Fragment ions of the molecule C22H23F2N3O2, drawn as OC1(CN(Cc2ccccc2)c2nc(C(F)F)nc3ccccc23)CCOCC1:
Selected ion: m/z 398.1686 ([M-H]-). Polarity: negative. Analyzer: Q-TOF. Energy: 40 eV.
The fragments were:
+++ [over 30%]: 284.1017 [C16H12F2N3-], 159.0368 [C9H4FN2-], 140.0382 [C9H4N2-], 283.0936, 193.0576 [C10H7F2N2-]. ++ [5 to 30%]: 179.0425 [C9H5F2N2-], 118.0663 [C8H8N-], 298.1165 [C17H14F2N3-], 130.0537 [C8H6N2-], 221.1075, 278.1089 [C17H13FN3-], 142.0416. + [up to 5%]: 116.0527, 263.0887, 263.0847.
CCS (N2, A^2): 193.8
